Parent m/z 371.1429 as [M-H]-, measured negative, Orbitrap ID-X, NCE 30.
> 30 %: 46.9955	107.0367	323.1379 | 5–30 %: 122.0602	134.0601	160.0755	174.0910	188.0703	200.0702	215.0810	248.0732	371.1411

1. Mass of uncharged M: 372.1508
2. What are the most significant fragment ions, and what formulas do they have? 323.1379 C19H19N2O3-, 174.0910 C11H12NO-, 160.0755 C10H10NO-, 107.0367 C6H5NO-, 46.9955 CH3S-
3. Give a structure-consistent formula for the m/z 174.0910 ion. C11H12NO-
4. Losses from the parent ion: CH4S (methanethiol) to 323.1379
5. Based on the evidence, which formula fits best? C20H24N2O3S
6. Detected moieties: amide, methoxy, thioether, benzene ring
7. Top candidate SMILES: COc1ccc(NC(=O)C(CCSC)NC(=O)c2ccc(C)cc2)cc1
